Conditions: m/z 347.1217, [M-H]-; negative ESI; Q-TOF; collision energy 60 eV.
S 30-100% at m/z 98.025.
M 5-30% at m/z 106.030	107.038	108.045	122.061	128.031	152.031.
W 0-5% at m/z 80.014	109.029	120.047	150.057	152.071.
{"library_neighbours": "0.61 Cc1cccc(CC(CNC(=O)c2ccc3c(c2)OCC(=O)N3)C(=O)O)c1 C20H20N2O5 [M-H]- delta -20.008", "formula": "C18H18F2N2O3", "smiles": "C#CC(NC(=O)C1CC(=O)N(c2ccc(F)c(F)c2)C1)C1CCCO1"}
